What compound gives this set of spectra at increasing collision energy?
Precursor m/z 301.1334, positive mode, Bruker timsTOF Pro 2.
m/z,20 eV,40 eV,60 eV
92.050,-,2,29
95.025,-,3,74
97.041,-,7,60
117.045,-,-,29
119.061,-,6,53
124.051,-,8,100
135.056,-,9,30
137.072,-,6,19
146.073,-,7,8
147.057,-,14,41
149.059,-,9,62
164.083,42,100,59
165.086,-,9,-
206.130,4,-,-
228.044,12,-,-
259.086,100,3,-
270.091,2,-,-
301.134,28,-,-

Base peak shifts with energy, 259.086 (C9H15N4O3S+) first, then 124.051 (C5H6N3O+) at the top of the ramp.
Q: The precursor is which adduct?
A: [M+H]+
Q: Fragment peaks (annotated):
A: 259.086 C9H15N4O3S+; 228.044 C8H10N3O3S+; 164.083 C8H10N3O+; 147.057 C8H7N2O+; 137.072 C7H9N2O+; 135.056 C7H7N2O+; 124.051 C5H6N3O+; 119.061 C7H7N2+
Q: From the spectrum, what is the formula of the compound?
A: C12H20N4O3S
Q: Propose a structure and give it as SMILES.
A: C1CN(c2nccnc2OC(C)C)CC1S(=O)(=O)NC
